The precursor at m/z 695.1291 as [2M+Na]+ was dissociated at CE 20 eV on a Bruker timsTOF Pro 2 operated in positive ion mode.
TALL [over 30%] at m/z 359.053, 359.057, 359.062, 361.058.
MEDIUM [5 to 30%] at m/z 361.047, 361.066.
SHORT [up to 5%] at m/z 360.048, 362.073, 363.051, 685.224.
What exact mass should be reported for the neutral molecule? 336.0699. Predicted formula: C16H17ClN2O2S.
